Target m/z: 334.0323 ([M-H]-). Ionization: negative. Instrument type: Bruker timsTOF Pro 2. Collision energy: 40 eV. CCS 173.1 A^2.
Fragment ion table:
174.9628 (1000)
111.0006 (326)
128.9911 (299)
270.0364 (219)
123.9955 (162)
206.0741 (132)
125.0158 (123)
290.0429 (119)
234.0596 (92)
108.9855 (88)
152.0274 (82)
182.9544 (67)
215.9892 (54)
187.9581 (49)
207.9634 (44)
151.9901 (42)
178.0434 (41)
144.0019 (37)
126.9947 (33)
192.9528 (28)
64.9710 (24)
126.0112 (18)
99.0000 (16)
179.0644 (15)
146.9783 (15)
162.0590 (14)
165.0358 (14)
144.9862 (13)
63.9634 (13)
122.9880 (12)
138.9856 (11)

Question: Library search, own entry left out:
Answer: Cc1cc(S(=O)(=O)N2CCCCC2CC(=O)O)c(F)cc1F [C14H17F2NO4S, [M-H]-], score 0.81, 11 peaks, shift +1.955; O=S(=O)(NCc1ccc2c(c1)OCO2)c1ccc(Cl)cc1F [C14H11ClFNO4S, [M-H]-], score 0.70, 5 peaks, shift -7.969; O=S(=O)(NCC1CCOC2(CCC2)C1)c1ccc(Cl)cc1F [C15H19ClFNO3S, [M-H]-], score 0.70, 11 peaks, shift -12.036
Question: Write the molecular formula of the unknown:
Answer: C13H15ClFNO4S
Question: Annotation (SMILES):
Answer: CC1C(C(=O)O)CCCN1S(=O)(=O)c1ccc(Cl)cc1F
